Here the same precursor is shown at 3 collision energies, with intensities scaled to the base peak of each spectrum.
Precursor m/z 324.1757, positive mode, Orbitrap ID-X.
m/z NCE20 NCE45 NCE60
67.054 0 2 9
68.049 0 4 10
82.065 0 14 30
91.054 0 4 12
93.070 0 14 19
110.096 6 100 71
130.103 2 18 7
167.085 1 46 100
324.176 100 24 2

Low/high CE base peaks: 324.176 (C21H23FNO+) / 167.085 (C13H11+).
Ionized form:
[M+H]+
Formula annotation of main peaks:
167.085 C13H11+, 130.103 C7H13FN+, 110.096 C7H12N+, 93.070 C7H9+, 91.054 C7H7+, 82.065 C5H8N+, 68.049 C4H6N+
What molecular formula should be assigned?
C21H22FNO
Deduced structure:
c1cccc(-c2ccc(CC(=O)N3C4CCC3CC(F)C4)cc2)c1
